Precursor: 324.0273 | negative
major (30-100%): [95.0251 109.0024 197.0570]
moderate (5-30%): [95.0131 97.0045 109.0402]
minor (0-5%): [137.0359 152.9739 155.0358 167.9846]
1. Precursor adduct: [M-H]-
2. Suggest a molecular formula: C10H10F3N3O4S
3. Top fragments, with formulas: 152.9739 C3F3N2S-; 95.0131 C5H3O2-
4. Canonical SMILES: COC(=O)C1CCC(C(=O)Nc2nnc(C(F)(F)F)s2)O1
5. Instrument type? Bruker timsTOF Pro 2
6. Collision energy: 60 eV
7. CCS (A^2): 162.2
